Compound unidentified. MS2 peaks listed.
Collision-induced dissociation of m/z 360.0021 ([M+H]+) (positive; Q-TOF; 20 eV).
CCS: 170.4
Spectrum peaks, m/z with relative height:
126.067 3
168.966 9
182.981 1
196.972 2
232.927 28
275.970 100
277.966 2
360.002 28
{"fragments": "275.970 C9H11BrNO2S+; 232.927 C7H6BrO2S+; 168.966 C7H6Br+", "formula": "C12H14BrN3O3S", "rdbe": "7", "smiles": "Cc1noc(CN(C)S(=O)(=O)c2cc(Br)ccc2C)n1"}
